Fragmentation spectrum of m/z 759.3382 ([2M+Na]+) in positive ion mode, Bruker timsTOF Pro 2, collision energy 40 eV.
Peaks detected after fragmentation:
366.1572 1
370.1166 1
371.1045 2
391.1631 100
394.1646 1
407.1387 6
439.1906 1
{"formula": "C21H24N2O4"}
